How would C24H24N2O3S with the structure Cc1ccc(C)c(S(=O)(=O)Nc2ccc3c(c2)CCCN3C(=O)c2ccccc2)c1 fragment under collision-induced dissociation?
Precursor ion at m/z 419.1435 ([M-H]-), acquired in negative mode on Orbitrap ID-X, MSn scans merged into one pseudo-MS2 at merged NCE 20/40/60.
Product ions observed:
63.9623	50
105.0710	21
123.0274	14
151.0221	21
169.0326	72
249.1395	6
250.1110	7
250.1472	7
251.1187	7
313.1014	15
391.1123	12
419.1436	100
